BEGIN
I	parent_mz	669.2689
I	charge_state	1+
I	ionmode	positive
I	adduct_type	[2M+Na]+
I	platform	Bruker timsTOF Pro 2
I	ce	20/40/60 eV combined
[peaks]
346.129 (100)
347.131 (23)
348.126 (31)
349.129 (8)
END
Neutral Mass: 323.1401
Formula: C16H22ClN3O2
Precursor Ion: C32H44Cl2N6NaO4+
Fragments: 346.129 C16H22ClN3NaO2+
